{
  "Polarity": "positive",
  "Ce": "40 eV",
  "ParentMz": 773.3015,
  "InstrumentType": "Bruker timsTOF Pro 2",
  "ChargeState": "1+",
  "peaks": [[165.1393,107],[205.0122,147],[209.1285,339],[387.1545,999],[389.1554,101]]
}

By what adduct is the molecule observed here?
[2M+H]+
Provide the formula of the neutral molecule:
C21H23FN2O2S
Fragment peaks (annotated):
209.1285 C11H17N2O2+; 205.0122 C11H6FOS+
Which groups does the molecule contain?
amide, lactam, benzene ring, piperidine, thiophene, aryl fluoride
Translate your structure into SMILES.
O=C(c1ccc(-c2ccc(F)cc2)s1)N1CCC(N2CCCCC2=O)CC1
